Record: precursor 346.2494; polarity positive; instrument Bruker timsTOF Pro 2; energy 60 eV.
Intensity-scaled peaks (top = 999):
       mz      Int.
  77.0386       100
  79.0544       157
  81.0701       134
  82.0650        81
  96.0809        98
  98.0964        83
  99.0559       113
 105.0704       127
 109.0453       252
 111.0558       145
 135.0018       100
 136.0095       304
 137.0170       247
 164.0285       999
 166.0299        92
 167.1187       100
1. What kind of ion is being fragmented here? [M+H]+
2. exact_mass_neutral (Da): 345.2416
3. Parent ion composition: C20H32N3O2+
4. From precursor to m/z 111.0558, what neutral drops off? C15H25NO
5. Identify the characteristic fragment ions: 77.0386 = phenyl
6. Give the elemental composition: C20H31N3O2
7. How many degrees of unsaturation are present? 7
8. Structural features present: tertiary amine; urea; benzene ring; pyrrolidine
9. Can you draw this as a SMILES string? N1(C)C2CCC1CN(C(=O)NCc1cccc(COC(C)C)c1)CC2
